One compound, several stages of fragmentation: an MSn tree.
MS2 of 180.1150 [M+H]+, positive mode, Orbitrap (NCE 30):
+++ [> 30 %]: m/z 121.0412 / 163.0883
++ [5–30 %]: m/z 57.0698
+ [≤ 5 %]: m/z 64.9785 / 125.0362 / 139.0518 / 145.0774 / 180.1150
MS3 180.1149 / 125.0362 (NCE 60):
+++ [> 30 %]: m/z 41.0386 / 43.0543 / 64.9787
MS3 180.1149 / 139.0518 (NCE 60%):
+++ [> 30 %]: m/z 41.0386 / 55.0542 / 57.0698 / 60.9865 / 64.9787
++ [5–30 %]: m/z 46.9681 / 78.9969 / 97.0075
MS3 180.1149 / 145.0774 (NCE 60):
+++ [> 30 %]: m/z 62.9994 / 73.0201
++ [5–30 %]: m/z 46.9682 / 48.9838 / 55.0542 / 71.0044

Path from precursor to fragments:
C7H19NO2P+, minus H5NO gives C7H14OP+
{"formula": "C7H18NO2P", "class": "Organophosphorus compounds", "smiles": "CCCCP(=O)(O)CCCN"}
